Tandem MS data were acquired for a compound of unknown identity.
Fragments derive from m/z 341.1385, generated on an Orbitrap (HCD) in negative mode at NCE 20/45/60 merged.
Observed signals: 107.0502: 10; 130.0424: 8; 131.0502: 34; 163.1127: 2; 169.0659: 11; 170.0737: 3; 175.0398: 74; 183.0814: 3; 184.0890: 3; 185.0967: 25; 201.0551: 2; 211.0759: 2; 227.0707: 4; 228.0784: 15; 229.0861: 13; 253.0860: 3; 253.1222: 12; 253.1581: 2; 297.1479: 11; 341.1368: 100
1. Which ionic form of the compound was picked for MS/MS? [M-H]-
2. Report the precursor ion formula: C20H21O5-
3. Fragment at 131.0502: C9H7O-
4. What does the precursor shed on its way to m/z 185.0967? C7H8O4
5. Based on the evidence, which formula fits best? C20H22O5
6. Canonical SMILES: C=CC(C)(CC1CC(C)C(=O)O1)c1c(O)c2c(C)cccc2oc1=O
